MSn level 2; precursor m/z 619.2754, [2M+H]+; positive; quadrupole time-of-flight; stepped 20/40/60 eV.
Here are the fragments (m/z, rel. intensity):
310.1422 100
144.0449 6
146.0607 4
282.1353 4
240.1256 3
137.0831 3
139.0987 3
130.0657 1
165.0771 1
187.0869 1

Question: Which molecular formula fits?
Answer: C15H15N7O
Question: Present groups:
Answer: amide, benzene ring
Question: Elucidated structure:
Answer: C(=O)(c1cn(-c2ccccc2)nn1)N1CCn2c(C)nnc2C1
